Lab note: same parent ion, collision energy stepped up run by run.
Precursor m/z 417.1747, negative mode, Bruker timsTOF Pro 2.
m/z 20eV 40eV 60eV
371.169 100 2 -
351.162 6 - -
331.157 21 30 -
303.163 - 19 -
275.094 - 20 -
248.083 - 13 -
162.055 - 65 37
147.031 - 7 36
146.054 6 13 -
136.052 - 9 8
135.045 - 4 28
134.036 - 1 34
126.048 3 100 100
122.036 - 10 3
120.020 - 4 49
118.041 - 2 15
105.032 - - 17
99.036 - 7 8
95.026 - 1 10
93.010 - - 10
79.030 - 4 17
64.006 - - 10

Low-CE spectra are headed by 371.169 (C20H21F2N4O-); high-CE spectra are headed by 126.048 (C5H5FN3-).
Question: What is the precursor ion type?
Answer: [M+HCOO]-
Question: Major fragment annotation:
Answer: 371.169 C20H21F2N4O-, 331.157 C20H19N4O-, 147.031 C6H3N4O-, 146.054 C5H6F2N3-, 134.036 C6H4N3O-, 126.048 C5H5FN3-, 120.020 C5H2N3O-, 79.030 C4H3N2-
Question: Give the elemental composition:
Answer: C20H22F2N4O
Question: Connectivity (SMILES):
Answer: C(C)(C)(CNC(=O)Nc1cnn(C)c1C(F)F)c1ccc2ccccc2c1
